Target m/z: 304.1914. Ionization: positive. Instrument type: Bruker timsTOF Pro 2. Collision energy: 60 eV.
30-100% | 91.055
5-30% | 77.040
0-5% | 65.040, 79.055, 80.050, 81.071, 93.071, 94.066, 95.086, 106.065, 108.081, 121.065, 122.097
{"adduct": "[M+H]+", "formula": "C18H25NO3", "name": "N-{3-ethoxyspiro[3.3]heptan-1-yl}-2-(2-methylphenoxy)acetamide", "smiles": "C1CC2(C1)C(NC(=O)COc1ccccc1C)CC2OCC"}
